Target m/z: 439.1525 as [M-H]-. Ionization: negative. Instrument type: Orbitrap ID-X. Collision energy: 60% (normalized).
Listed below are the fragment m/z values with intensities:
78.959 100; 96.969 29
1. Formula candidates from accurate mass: C21H29O8P (-0.5 ppm), C18H25ClF4N4O2 (-1.0 ppm), C23H30ClFO3S (+2.2 ppm), C21H21FN6O4 (-2.4 ppm); 113 CHNOPSFCl formulas within 5 ppm
2. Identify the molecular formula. C21H29O8P
3. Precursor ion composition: C21H28O8P-
4. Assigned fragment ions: 96.969 H2O4P-, 78.959 O3P-
5. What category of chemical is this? Pregnane steroids
6. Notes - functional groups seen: ketone; alcohol; phosphate; steroid-type tetracycle
7. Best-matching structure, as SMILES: C1=CC(=O)C=C2CCC3C(C(O)CC4(C)C3CCC4(O)C(=O)COP(=O)(O)O)C12C
8. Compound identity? Prednisolone phosphate
